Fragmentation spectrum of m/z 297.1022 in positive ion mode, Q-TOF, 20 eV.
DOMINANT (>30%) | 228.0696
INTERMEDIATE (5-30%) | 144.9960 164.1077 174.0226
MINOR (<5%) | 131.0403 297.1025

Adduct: [M+H]+
Formula: C12H16N4O3S
Groups: sulfonamide, piperidine, furan
Smiles: Cc1ccc(S(=O)(=O)N2CCCC(n3ccnn3)C2)o1
